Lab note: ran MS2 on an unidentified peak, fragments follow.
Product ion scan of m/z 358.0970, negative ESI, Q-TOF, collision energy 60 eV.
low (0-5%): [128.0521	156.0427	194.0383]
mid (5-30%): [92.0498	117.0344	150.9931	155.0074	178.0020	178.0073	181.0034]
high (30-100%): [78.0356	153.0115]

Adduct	[M-H]-
Precursor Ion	C18H17ClN3O3-
Fragments	178.0073 C9H5ClNO-; 153.0115 C8H6ClO-; 117.0344 C8H5O-; 92.0498 C6H6N-; 78.0356 C5H4N-
Formula	C18H18ClN3O3
Rdbe	11
Groups	amide; benzene ring; pyridine; aryl chloride
Smiles	C(c1ccncc1)N(C)C(=O)CNC(=O)C1Cc2cc(Cl)ccc2O1
Name	2-[(5-chloro-2,3-dihydro-1-benzofuran-2-yl)formamido]-N-methyl-N-[(pyridin-4-yl)methyl]acetamide
